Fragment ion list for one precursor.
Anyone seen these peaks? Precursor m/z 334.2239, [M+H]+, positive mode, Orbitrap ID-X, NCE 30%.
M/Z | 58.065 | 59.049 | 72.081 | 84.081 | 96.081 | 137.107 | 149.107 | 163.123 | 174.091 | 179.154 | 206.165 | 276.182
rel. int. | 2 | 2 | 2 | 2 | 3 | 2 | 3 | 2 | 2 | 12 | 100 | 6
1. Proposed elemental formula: C17H27N5O2
2. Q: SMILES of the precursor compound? c1(C(C)OC)noc(CN2CCCN(C3CCC(C#N)C3)CC2)n1
